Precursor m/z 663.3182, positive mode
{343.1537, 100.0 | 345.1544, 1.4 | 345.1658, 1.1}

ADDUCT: [2M+Na]+
NEUTRAL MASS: 320.1637
FORMULA: C19H20N4O
FRAGMENTS: 343.1537 C19H20N4NaO+
INSTRUMENT: Bruker timsTOF Pro 2
COLLISION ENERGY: 40 eV
CCS: 277.2
